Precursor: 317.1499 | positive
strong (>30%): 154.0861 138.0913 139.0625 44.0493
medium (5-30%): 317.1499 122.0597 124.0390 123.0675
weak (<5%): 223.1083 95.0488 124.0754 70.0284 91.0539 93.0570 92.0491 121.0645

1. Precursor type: [M+H]+
2. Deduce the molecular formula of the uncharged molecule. C17H20N2O4
3. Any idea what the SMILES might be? COc1ccc(NC(=O)NCCOc2ccccc2)c(OC)c1
4. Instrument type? Orbitrap ID-X
5. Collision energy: NCE 15/20/60 merged
